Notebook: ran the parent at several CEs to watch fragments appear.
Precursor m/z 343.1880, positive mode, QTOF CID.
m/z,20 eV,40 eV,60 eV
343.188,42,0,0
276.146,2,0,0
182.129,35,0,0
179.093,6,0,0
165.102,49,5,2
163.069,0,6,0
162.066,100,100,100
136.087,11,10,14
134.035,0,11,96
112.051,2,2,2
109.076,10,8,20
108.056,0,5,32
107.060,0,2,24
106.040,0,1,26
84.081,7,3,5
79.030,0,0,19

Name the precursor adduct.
[M+H]+
Peak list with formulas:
182.129 C9H16N3O+, 165.102 C9H13N2O+, 162.066 C8H8N3O+, 136.087 C7H10N3+, 134.035 C6H4N3O+, 109.076 C6H9N2+, 108.056 C5H6N3+, 107.060 C6H7N2+
Best-fit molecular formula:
C17H22N6O2
Assigned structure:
CCc1nc(C2(NC(=O)Nc3cnc(C4CC4)nc3)CCCC2)no1
